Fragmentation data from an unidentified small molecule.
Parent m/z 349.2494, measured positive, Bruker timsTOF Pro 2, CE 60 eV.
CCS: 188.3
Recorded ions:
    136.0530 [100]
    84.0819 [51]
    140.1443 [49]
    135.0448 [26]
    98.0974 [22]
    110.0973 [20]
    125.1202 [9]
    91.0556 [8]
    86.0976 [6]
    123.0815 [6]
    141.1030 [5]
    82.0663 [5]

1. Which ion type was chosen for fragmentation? [M+H]+
2. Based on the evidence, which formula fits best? C20H32N2O3
3. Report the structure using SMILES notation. COc1cc(C)ccc1OCCC(=O)NC1CCN(CC(C)C)CC1
